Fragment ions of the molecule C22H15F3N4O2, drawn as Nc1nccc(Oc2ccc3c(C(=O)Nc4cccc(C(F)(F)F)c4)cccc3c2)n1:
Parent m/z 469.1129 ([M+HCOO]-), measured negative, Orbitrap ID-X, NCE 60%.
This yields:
50.0031:30 65.0139:42[C3HN2-] 92.0248:782[C4H2N3-] 93.0088:56[C4HN2O-] 110.0354:999[C4H4N3O-] 143.0496:429[C10H7O-] 160.0374:49[C7H5F3N-] 166.0102:50[C8H2F2NO-] 186.0163:166 236.0817:115 330.0730:489 354.0856:28
